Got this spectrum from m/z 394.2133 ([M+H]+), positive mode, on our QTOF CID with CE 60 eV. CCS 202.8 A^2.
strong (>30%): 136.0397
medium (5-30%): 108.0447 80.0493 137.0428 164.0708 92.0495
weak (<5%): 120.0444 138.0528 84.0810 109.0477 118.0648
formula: C23H27N3O3
smiles: CCOc1nc(C)ccc1C(=O)N1CCC(c2c[nH]c3ccc(OC)cc23)CC1
